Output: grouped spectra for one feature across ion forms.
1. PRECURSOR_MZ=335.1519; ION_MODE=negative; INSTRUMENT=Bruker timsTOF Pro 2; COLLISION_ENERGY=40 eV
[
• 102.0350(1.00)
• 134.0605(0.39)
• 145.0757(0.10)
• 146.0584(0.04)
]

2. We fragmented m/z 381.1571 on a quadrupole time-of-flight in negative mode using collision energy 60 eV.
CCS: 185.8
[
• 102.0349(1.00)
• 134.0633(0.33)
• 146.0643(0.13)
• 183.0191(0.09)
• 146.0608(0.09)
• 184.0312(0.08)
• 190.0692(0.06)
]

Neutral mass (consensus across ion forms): 336.1592 from 335.1519 as [M-H]-; 336.1589 from 381.1571 as [M+HCOO]-
1. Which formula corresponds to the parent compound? C19H20N4O2
2. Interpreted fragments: from the [M-H]- precursor, 145.0757 C9H9N2-; 134.0605 C8H8NO-; 102.0350 C7H4N-
3. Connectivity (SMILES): CN(Cc1cccc(C#N)c1)C(=O)NCCc1cccc(C(N)=O)c1
